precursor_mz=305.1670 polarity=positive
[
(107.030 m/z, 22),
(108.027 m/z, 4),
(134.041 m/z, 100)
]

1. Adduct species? [M+H]+
2. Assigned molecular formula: C17H21FN2O2
3. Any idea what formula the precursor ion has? C17H22FN2O2+
4. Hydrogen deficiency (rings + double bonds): 8
5. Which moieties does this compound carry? alcohol; tertiary amine; nitrile; benzene ring; pyrrolidine; aryl fluoride
6. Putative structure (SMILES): N#Cc1cc(F)ccc1CN1CCCC1C1COCCC1O
7. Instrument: Bruker timsTOF Pro 2
8. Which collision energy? 60 eV
